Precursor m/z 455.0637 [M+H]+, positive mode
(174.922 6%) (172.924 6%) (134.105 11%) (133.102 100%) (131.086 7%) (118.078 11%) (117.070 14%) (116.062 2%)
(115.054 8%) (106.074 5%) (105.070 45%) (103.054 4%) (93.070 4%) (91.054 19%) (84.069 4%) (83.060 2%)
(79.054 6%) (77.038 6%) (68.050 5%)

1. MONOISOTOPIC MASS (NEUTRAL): 454.0562
2. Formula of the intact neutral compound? C19H23BrN2O4S
3. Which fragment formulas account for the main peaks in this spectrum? 133.102 C10H13+, 131.086 C10H11+, 118.078 C9H10+, 117.070 C9H9+, 115.054 C9H7+
4. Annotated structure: Cc1cc(C)c(C)c(S(=O)(=O)N2CCN(C(=O)c3ccc(Br)o3)CC2)c1C
5. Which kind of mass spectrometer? Bruker timsTOF Pro 2
6. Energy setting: 60 eV
7. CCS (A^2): 197.5
